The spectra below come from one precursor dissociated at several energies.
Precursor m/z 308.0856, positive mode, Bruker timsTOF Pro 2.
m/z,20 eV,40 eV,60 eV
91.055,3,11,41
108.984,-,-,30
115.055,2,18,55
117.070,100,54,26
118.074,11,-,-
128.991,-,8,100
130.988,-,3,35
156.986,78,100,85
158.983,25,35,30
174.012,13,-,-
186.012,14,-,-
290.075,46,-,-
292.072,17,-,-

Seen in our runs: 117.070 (C9H9+) tops the low-energy scan, 128.991 (C6H3ClF+) tops the high-energy scan.
1. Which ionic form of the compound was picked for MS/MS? [M+H]+
2. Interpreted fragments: 290.075 C16H14ClFNO+, 186.012 C8H6ClFNO+, 174.012 C7H6ClFNO+, 156.986 C7H3ClFO+, 128.991 C6H3ClF+, 117.070 C9H9+, 108.984 C6H2Cl+, 91.055 C7H7+
3. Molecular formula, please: C16H15ClFNO2
4. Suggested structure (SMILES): O=C(NCC(O)Cc1ccccc1)c1c(F)cccc1Cl
5. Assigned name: 2-chloro-6-fluoro-N-(2-hydroxy-3-phenylpropyl)benzamide
